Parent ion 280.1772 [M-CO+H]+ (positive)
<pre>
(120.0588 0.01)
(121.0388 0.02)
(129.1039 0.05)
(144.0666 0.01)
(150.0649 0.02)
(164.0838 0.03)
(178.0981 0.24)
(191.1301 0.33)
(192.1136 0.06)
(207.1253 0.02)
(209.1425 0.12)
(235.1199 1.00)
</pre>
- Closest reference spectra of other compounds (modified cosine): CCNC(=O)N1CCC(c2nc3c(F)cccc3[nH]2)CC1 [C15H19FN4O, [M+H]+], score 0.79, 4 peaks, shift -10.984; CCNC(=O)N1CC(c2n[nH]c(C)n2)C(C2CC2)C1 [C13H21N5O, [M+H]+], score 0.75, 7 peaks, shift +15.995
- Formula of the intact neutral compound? C14H21N5O3
- Write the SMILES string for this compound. c1cc(NC(=O)N2CCC(CC(=O)NC)CC2)nc(OC)n1
- Which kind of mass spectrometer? Bruker timsTOF Pro 2
- Collision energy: 20 eV
- CCS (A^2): 163.3
